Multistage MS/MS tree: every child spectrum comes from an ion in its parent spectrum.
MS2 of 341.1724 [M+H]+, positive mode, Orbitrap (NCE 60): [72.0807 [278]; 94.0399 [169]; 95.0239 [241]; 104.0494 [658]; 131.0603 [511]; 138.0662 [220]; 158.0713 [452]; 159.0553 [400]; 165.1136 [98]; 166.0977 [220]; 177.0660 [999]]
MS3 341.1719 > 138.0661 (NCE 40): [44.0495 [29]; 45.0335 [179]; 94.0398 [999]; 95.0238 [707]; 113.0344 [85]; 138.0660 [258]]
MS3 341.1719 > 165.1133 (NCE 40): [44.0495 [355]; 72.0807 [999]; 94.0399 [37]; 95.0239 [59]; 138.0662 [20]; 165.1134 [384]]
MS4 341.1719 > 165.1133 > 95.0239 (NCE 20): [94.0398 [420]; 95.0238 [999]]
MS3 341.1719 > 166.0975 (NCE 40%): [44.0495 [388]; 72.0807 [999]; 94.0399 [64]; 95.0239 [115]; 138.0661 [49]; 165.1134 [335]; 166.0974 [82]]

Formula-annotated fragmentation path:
C17H21N6O2+ -(C11H13N3O)-> C6H8N3O+
C17H21N6O2+ -(C9H8N2O2)-> C8H13N4+
C17H21N6O2+ -(C9H9N3O)-> C8H12N3O+
{"formula": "C17H20N6O2", "smiles": "CCN(CCNC(=O)c1ccn[nH]1)C(=O)c1cc(C)cc2cn[nH]c12"}
